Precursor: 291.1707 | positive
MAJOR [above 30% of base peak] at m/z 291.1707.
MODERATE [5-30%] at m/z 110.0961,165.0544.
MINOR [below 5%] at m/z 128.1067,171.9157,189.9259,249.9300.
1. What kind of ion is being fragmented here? [M+H]+
2. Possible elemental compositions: C16H22N2O3 (+1.3 ppm), C13H23FN2O4 (-2.6 ppm), C11H23ClN6O (+4.3 ppm), C15H27ClO3 (-5.0 ppm); 8 CHNOPSFCl formulas within 5 ppm
3. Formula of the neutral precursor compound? C16H22N2O3
4. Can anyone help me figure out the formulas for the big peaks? 165.0544 C9H9O3+, 110.0961 C7H12N+
5. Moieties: amide; methoxy; tertiary amine; benzene ring; piperidine
6. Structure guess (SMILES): COc1ccc(OC)c(C(=O)NC2CN3CCC2CC3)c1
7. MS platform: Orbitrap ID-X
8. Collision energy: NCE 20
